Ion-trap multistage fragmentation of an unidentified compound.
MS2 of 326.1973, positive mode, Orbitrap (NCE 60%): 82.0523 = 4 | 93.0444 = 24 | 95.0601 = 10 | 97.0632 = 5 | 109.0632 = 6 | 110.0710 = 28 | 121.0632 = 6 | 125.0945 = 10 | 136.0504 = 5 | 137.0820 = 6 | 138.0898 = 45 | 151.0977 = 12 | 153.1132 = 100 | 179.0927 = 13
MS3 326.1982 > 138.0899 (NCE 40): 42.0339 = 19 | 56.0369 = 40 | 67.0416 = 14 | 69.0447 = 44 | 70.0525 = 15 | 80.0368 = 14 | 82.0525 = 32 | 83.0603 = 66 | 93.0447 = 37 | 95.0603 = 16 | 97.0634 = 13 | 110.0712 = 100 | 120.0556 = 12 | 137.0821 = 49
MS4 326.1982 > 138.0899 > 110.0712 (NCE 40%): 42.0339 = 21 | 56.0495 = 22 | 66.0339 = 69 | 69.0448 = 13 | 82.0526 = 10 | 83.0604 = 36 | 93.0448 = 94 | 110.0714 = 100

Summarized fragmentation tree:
C18H24N5O+ -(C12H14NO)-> C6H10N4+ -(CH2N)-> C5H8N3+
Which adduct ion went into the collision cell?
[M+H]+
What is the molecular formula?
C18H23N5O
Any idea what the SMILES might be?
Cc1cc(NC(=O)NC2Cc3ccccc3C2C)c(N(C)C)nn1
